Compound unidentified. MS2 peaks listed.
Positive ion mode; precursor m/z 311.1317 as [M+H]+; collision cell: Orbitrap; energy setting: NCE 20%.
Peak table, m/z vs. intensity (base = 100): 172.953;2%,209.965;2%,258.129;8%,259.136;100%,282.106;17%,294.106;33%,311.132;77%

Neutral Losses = H3N (ammonia) to 294.106
Formula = C19H19ClN2
Name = Desloratadine
Smiles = Clc1ccc2c(c1)CCc1cccnc1C2=C1CCNCC1
